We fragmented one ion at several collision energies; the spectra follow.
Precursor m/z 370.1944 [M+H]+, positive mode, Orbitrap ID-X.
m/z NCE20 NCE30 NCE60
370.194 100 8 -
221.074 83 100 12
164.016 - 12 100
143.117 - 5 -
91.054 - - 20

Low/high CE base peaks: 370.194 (C21H28N3OS+) / 164.016 (C8H6NOS+).
{"fragments": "221.074 C11H13N2OS+, 164.016 C8H6NOS+, 91.054 C7H7+", "formula": "C21H27N3OS", "smiles": "CC(C)N(CCCNC(=O)c1cc2sccc2n1C)Cc1ccccc1"}
